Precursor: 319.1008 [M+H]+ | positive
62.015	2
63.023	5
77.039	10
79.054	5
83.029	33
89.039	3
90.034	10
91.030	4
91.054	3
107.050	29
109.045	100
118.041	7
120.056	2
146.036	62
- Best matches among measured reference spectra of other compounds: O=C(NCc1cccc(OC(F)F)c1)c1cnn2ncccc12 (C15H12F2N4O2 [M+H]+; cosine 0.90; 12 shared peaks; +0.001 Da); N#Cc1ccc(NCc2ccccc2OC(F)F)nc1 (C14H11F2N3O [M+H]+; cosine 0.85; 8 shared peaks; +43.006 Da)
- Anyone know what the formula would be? C15H12F2N4O2
- What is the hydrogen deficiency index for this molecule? 11
- Best-matching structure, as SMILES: O=C(NCc1ccccc1OC(F)F)c1cnn2ncccc12
- Can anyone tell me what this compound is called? N-{[2-(difluoromethoxy)phenyl]methyl}pyrazolo[1,5-b]pyridazine-3-carboxamide
- Instrument: Bruker timsTOF Pro 2
- CE: 60 eV
- CCS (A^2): 170.1
